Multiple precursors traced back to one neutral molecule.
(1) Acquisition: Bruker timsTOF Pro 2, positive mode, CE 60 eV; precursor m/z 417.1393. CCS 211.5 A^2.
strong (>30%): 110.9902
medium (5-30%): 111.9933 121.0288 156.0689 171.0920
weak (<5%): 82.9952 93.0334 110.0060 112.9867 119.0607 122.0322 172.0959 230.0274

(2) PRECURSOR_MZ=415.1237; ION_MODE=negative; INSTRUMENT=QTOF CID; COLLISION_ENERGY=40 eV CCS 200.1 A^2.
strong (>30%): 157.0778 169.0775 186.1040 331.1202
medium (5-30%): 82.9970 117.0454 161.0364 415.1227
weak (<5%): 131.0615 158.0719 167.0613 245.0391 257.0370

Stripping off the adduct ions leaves 416.1320 from 417.1393 as [M+H]+; 416.1310 from 415.1237 as [M-H]-.
Anyone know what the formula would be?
C23H20N4O2S
What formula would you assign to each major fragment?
from the [M-H]- precursor, 331.1202 C19H15N4O2-, 186.1040 C11H12N3-, 169.0775 C11H9N2-, 157.0778 C10H9N2-, 82.9970 C4H3S-
Structure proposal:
c1csc(C(=O)Nc2ccc(C(=O)N3CCCC3c3nc4ccccc4[nH]3)cc2)c1
